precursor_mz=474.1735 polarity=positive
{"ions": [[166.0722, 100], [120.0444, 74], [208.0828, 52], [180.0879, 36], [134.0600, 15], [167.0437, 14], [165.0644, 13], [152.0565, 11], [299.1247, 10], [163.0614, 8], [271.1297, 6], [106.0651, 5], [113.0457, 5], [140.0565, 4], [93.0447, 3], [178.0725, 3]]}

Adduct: [M+H]+
Formula: C20H23N7O7
Fragments: 208.0828 C8H10N5O2+; 180.0879 C7H10N5O+; 166.0722 C6H8N5O+; 134.0600 C8H8NO+; 120.0444 C7H6NO+
Np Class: Alkaloids > Pseudoalkaloids
Groups: carboxylic acid, amide, aniline nitrogen, benzene ring, pyrimidine
Smiles: Nc1nc(=O)c2c([nH]1)NCC(CNc1ccc(C(=O)NC(CCC(=O)O)C(=O)O)cc1)N2C=O
Name: Calcium levofolinate
Main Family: Hominidae
Instrument: Orbitrap ID-X
Collision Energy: 60% (normalized)
